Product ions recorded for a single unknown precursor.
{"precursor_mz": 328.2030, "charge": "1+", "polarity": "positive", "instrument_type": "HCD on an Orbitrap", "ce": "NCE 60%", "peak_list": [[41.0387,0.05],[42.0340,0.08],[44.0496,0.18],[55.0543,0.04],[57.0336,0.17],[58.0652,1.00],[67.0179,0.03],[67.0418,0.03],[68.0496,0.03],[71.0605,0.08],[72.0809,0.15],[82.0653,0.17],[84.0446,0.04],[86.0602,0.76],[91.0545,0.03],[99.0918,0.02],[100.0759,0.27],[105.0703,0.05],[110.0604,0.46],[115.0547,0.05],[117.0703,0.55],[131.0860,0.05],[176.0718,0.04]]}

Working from [M+H]+: M = 328.2030 - 1.0073 = 327.1957 Da.
Considering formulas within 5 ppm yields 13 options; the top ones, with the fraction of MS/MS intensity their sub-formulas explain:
C16H26FN3O3 -0.3 ppm, 98%
C17H30NO3P -1.9 ppm, 96%
C18H30ClNO2 -2.4 ppm, 82%
C19H25N3O2 +3.2 ppm, 99%
Rather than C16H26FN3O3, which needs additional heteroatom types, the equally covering C19H25N3O2 is selected (+3.2 ppm, RDBE 9).
Fragment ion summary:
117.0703 C9H9+, loss of C10H17N3O2
110.0604 C6H8NO+, loss of C13H18N2O
100.0759 C5H10NO+, loss of C14H16N2O
86.0602 C4H8NO+, loss of C15H18N2O
82.0653 C5H8N+, loss of C14H18N2O2
72.0809 C4H10N+, loss of C15H16N2O2
58.0652 C3H8N+, loss of C16H18N2O2
44.0496 C2H6N+, loss of C17H20N2O2
42.0340 C2H4N+, loss of C17H22N2O2
Portions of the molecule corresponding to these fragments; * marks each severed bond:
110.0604 *c1c(C)noc1CC
Answer: C19H25N3O2, CCc1onc(C)c1NC(=O)NCC1CCc2ccccc2CC1
